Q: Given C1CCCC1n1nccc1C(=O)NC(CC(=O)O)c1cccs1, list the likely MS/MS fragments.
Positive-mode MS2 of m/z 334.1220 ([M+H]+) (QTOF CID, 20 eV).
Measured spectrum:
95.024 = 23.4 <C4H3N2O+>, 112.051 = 100.0 <C4H6N3O+>, 113.006 = 9.0, 155.017 = 41.3 <C7H7O2S+>, 157.014 = 2.8, 164.046 = 2.3 <C7H6N3O2+>, 182.056 = 6.0 <C7H8N3O3+>, 206.038 = 2.3 <C9H8N3OS+>, 266.059 = 2.0 <C11H12N3O3S+>, 334.122 = 8.9 <C16H20N3O3S+>
CCS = 180.2
